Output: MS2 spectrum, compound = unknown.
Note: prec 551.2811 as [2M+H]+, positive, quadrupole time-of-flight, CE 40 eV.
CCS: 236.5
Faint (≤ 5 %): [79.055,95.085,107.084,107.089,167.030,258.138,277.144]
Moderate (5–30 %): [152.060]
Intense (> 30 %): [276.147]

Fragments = 276.147 C13H18N5O2+; 79.055 C6H7+
Formula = C13H17N5O2
Rdbe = 8
Smiles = Cn1nnc2c(=O)n(CC3CCC4(CCC4)O3)cnc21
